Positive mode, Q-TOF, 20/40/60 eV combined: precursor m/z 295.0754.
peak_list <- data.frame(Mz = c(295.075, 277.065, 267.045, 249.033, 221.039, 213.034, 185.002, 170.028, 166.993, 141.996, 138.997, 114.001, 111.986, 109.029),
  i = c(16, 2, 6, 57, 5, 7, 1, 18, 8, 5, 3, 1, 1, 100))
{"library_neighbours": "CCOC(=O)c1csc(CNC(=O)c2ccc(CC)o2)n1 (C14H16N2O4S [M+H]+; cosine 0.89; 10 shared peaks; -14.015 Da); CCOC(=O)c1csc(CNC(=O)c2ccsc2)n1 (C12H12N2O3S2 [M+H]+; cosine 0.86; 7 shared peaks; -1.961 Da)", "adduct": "[M+H]+", "candidate_formulas": "C13H12ClFN4O (-0.8 ppm), C13H14N2O4S (+2.4 ppm), C8H14F4N2O3S (+6.8 ppm), C13H17ClF2OS (+8.3 ppm), C8H12F2N6O2S (-10.0 ppm); 57 CHNOPSFCl formulas within 10 ppm", "formula": "C13H14N2O4S", "fragments": "249.033 C11H9N2O3S+, 170.028 C7H8NO2S+, 109.029 C6H5O2+", "smiles": "CCOC(=O)c1csc(CNC(=O)c2ccc(C)o2)n1"}
